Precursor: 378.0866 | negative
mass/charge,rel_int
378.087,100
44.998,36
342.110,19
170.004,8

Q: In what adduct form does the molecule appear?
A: [M+Cl]-
Q: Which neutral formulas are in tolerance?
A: C23H15F2N (-0.2 ppm), C12H20F3N3O3S (-1.6 ppm), C14H21ClF3NO3 (+2.9 ppm), C14H24ClF2NO2S (-3.6 ppm); 32 CHNOPSFCl formulas within 5 ppm
Q: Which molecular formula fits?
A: C12H20F3N3O3S
Q: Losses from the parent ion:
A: ClH (hydrogen chloride) to 342.110
Q: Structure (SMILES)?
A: O=C(NCC1CCN(CC(F)(F)F)C1)N1CCS(=O)(=O)CC1
Q: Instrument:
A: Orbitrap ID-X
Q: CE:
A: NCE 20
